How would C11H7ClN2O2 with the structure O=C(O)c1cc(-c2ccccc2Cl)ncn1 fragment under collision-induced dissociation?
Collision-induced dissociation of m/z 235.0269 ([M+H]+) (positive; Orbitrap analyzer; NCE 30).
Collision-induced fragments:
strong (>30%): 180.021
medium (5-30%): 189.021 162.010
weak (<5%): 235.027 191.037
